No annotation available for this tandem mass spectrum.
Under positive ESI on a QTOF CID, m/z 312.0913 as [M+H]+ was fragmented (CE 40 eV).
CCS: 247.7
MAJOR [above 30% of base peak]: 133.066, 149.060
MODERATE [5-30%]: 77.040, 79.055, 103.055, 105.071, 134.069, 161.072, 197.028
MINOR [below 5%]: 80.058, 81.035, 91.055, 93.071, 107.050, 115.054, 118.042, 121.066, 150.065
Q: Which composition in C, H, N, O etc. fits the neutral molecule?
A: C14H17NO5S
Q: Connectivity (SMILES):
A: CC1Cc2cc(S(=O)(=O)NC3CC(C(=O)O)C3)ccc2O1
